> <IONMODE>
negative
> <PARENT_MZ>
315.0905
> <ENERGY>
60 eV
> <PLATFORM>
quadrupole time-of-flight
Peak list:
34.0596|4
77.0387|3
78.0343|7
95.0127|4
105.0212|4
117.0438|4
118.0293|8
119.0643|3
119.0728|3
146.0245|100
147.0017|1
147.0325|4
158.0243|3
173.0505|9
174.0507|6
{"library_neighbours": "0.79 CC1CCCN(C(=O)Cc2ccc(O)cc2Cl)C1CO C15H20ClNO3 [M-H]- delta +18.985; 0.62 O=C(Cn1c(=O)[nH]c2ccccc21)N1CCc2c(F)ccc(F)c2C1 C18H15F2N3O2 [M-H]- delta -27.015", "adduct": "[M-H]-", "neutral_mass": "316.0979", "candidate_formulas": "C17H17ClN2O2 (-0.2 ppm), C10H17ClN8S (-2.4 ppm), C18H12N4O2 (+5.5 ppm); 60 CHNOPSFCl formulas within 10 ppm", "formula": "C17H17ClN2O2", "fragments": "158.0243 C9H4NO2-, 146.0245 C8H4NO2-, 118.0293 C7H4NO-, 117.0438 C7H5N2-, 78.0343 C5H4N-", "smiles": "O=C(Cc1ccc(O)cc1Cl)N1CCCC1c1ccncc1", "name": "2-(2-chloro-4-hydroxyphenyl)-1-[2-(pyridin-4-yl)pyrrolidin-1-yl]ethan-1-one"}
